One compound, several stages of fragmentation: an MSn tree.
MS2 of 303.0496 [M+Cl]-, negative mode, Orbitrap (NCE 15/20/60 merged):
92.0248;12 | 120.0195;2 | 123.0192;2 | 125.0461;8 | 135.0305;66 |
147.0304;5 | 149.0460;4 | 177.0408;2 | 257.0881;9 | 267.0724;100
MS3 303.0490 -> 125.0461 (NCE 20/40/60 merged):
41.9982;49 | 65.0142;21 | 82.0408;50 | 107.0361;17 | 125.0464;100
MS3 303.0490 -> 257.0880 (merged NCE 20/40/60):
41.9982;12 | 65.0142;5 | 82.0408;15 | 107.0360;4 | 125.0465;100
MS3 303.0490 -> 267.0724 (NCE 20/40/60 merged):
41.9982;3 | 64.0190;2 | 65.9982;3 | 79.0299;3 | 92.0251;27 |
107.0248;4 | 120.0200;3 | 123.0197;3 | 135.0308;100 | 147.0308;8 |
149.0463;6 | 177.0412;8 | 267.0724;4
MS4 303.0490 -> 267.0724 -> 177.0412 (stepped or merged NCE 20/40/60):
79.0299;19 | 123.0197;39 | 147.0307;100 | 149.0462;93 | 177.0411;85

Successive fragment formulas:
C10H12ClN4O5- -(ClH)-> C10H11N4O5- -(C3H6O3)-> C7H5N4O2-
1. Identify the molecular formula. C10H12N4O5
2. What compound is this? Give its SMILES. n1cnc(O)c2cnn(C3OC(CO)C(O)C3O)c12
3. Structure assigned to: (2R,3S,4R,5R)-2-(hydroxymethyl)-5-(4-hydroxypyrazolo[3,4-d]pyrimidin-1-yl)oxolane-3,4-diol
